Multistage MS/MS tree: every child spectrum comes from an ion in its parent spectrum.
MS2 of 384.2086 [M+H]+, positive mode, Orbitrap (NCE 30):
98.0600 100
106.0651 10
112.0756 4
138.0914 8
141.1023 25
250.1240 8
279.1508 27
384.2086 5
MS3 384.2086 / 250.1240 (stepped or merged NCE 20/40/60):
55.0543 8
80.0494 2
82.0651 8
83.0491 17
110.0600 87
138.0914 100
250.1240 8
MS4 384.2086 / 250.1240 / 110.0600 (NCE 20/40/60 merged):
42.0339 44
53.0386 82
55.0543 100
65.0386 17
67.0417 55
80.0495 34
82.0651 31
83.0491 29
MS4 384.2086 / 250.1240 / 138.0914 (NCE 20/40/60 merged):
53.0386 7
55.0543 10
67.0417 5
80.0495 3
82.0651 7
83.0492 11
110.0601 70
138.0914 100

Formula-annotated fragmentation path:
C22H27FN3O2+, minus C8H10N2 gives C14H17FNO2+, minus C8H9FO gives C6H8NO+
C22H27FN3O2+, minus C8H10N2 gives C14H17FNO2+, minus C6H5FO gives C8H12NO+
Give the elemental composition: C22H26FN3O2
Q: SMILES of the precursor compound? O=C1NCN(c2ccccc2)C12CCN(CCCOc1ccc(F)cc1)CC2
Known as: Spiramide
Most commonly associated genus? Spiraea
